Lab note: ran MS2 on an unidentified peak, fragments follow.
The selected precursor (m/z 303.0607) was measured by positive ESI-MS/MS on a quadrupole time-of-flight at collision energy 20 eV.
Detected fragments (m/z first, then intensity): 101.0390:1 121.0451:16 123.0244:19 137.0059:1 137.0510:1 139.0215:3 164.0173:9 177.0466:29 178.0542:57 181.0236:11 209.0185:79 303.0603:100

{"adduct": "[M+H]+", "formula": "C15H11FN2O2S", "smiles": "Oc1ccccc1SCc1nnc(-c2cccc(F)c2)o1"}
